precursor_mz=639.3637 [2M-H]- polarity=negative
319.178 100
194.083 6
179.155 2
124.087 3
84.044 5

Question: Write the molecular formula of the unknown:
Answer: C16H24N4O3
Question: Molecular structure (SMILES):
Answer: CC(C)(C)c1cn(C2CC(C(=O)O)CC2NC(=O)C2CC2)nn1
Question: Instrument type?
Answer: Bruker timsTOF Pro 2
Question: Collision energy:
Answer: 20/40/60 eV combined
Question: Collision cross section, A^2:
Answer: 251.6
